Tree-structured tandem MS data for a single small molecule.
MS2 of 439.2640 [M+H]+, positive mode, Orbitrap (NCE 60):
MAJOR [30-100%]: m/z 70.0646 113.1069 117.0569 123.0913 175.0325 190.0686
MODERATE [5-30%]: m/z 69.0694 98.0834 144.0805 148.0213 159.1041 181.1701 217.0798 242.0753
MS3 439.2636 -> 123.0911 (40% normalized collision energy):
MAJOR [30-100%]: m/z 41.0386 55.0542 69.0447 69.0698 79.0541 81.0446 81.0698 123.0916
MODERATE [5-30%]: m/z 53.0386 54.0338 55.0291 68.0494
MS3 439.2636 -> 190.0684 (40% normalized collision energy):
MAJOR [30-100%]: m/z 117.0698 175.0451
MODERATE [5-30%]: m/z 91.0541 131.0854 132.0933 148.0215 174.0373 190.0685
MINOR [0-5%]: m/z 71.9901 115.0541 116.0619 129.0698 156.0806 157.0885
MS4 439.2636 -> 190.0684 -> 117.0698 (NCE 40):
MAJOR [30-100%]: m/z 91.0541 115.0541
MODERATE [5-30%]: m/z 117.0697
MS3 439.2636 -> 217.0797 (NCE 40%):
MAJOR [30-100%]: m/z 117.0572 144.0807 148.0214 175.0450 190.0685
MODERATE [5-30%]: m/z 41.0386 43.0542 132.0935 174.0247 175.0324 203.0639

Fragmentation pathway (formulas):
C24H35N6S+ -(C17H24N4S)-> C7H11N2+
1. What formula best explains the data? C24H34N6S
2. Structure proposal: CC(C)c1ccc(-c2cn3nc(N4CCC(CN5CCN(C)CC5)CC4)sc3n2)cc1
